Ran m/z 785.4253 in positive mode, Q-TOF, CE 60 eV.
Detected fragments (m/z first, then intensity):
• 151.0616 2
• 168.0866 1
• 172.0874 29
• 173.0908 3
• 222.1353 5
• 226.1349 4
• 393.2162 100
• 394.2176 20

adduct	[2M+H]+
formula	C20H24N8O
fragments	393.2162 C20H25N8O+, 222.1353 C10H16N5O+, 172.0874 C10H10N3+
smiles	CC1(C)Cc2c(cnn2-c2ccncc2)CN(C(=O)c2nc3n(n2)CCCN3)C1
